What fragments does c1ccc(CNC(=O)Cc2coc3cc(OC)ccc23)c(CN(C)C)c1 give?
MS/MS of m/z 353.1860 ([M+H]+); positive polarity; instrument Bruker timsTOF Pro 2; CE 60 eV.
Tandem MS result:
major (>30%) | 91.054 [C7H7+],93.070 [C7H9+],105.070 [C8H9+],120.081 [C8H10N+],133.065 [C9H9O+],161.060 [C10H9O2+],178.078,206.073,218.073,221.096
moderate (5-30%) | 118.042 [C8H6O+],234.068
